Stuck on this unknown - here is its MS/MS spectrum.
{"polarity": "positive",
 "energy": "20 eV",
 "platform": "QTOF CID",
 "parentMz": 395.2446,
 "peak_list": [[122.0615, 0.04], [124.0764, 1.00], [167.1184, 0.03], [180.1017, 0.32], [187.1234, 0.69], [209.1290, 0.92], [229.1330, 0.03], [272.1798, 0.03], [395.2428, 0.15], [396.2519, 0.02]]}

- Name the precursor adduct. [M+H]+
- Precursor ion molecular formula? C23H31N4O2+
- Which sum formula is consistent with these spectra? C23H30N4O2
- Any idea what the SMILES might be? Cc1nn(Cc2ccccc2)c(C)c1C1COCCN1C(=O)C=C1CCNCC1
